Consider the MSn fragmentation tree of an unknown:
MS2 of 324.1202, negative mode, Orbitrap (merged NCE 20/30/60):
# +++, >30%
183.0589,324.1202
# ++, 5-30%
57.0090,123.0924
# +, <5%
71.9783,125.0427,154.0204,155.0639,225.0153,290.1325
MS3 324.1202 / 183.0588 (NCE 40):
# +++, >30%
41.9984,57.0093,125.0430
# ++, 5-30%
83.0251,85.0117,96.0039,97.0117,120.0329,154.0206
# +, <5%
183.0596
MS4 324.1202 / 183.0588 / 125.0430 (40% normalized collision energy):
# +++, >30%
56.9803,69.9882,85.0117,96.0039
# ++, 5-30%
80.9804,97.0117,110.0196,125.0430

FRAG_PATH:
C15H22N3OS2-, minus C7H11NS gives C8H11N2OS-, minus CH2N2O gives C7H9S-
{"adduct": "[M-H]-", "formula": "C15H23N3OS2", "smiles": "CCc1c(C(=O)NNC(=S)NC2CCCCC2)csc1C"}
